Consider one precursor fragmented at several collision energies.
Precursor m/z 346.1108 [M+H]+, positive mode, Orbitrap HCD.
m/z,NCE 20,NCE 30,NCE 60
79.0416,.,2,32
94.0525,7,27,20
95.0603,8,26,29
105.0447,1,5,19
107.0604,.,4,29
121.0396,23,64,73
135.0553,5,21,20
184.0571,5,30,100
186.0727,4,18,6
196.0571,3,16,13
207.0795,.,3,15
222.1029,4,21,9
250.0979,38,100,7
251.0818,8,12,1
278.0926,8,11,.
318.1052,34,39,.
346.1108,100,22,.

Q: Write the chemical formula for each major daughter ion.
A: 121.0396 C6H5N2O+, 105.0447 C6H5N2+, 95.0603 C5H7N2+
Q: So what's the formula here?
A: C16H13F2N5O2
Q: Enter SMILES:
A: Cc1c(C(=O)Nc2cccnc2)nnn1-c1ccc(OC(F)F)cc1
